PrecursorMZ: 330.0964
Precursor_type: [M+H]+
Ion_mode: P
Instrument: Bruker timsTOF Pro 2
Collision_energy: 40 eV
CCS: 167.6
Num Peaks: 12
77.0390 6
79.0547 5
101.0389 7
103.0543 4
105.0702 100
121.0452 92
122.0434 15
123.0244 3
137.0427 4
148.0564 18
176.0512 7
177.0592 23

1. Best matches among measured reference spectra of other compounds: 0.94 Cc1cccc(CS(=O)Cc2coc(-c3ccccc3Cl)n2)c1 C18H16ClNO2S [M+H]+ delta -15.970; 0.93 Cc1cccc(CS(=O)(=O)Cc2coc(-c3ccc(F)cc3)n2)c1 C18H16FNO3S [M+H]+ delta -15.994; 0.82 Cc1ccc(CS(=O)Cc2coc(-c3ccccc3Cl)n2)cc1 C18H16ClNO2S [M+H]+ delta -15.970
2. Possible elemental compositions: C12H22Cl2FN3S (-1.3 ppm), C18H16FNO2S (+1.7 ppm), C12H16ClF4N3O (-8.1 ppm); 66 CHNOPSFCl formulas within 10 ppm
3. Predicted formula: C18H16FNO2S
4. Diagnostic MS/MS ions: 77.0390 = phenyl
5. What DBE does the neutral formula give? 11
6. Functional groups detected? benzene ring, aryl fluoride
7. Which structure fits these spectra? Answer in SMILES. Cc1cccc(CS(=O)Cc2coc(-c3ccc(F)cc3)n2)c1
